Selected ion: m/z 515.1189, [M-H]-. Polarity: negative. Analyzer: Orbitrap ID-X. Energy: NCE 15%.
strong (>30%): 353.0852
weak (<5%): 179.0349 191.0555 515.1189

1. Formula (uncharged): C25H24O12
2. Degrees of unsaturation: 14
3. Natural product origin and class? Shikimates and Phenylpropanoids / Phenylpropanoids (C6-C3)
4. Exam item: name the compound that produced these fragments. Dicaffeoylquinic acid
5. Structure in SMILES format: O=C(C=Cc1ccc(O)c(O)c1)OC1CC(O)(C(=O)O)CC(OC(=O)C=Cc2ccc(O)c(O)c2)C1O
6. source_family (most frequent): Asteraceae
